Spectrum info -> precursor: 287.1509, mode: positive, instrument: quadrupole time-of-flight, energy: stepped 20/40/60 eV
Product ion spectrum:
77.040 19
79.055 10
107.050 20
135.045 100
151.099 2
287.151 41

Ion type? [M+H]+. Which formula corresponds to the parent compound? C15H18N4O2. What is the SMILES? c1(C)ccc(C(=O)N2CCC(c3n[nH]c(C)n3)C2)cc1O.
